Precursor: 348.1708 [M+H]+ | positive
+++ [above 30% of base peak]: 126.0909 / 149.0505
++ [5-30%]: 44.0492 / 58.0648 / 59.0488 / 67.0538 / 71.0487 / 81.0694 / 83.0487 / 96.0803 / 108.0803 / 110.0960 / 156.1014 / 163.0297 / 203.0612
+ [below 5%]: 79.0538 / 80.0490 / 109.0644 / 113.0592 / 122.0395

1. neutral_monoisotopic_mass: 347.1645
2. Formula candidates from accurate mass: C12H23FN7O2P (+0.1 ppm), C16H24F3N3S (-2.2 ppm), C18H22FN3O3 (-2.9 ppm), C9H24F2N7O3P (-3.2 ppm); 25 CHNOPSFCl formulas within 5 ppm
3. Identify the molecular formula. C18H22FN3O3
4. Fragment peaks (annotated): 149.0505 C8H6FN2+; 126.0909 C7H12NO+; 96.0803 C6H10N+
5. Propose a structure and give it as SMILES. CCOCC(=O)N1CCCC(Cc2nc(-c3ccccc3F)no2)C1
6. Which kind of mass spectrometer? Orbitrap ID-X
7. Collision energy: NCE 60
